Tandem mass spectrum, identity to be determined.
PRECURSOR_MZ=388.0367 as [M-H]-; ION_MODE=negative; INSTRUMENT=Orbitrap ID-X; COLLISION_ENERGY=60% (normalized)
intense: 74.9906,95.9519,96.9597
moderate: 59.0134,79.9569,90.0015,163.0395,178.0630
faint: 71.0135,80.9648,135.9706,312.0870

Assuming [M-H]-, subtracting the adduct gives 388.0367 + 1.0073 = 389.0440 Da for the neutral.
The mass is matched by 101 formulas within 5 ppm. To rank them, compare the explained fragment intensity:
C9H17Cl2N7O4S 0.0 ppm, 98%
C10H14F3N5O4S2 +0.1 ppm, 98%
C11H19NO10S2 -2.7 ppm, 97%
Tie-break: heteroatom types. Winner C11H19NO10S2 (-2.7 ppm, RDBE 3); runner-up C9H17Cl2N7O4S needs more element kinds.
The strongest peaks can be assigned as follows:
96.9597 HO4S-, loss of C11H17NO6S; hydrogen sulfate
95.9519 O4S-, loss of C11H18NO6S
79.9569 O3S-, loss of C11H18NO7S; SO3 radical anion
74.9906 C2H3OS-, loss of C9H15NO9S
59.0134 C2H3O2-, loss of C9H15NO8S2
Q: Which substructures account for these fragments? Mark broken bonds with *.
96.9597 *OS(=O)(=O)O
95.9519 *OS(=O)(=O)O
79.9569 *S(=O)(=O)O
Structure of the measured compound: Progoitrin, C11H19NO10S2, C=CC(O)CC(=NOS(=O)(=O)O)SC1OC(CO)C(O)C(O)C1O.
Biosynthetic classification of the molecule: Amino acids and Peptides; Amino acid glycosides; Glucosinolates
Primary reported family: Brassicaceae
